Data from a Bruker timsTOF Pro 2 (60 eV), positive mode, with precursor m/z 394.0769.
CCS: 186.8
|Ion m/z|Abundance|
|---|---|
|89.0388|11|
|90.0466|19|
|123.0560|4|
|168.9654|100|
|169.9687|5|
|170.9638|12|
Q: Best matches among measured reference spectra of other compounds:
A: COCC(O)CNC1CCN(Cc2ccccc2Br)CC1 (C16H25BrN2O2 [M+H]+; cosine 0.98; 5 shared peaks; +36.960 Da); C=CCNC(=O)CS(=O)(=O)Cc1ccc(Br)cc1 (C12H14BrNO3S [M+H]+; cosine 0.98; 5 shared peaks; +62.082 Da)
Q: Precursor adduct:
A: [M+H]+
Q: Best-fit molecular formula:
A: C17H20BrN3O3
Q: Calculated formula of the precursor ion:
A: C17H21BrN3O3+
Q: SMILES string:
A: Cc1nn(Cc2cccc(Br)c2)c(C)c1C(=O)N(C)CCC(=O)O
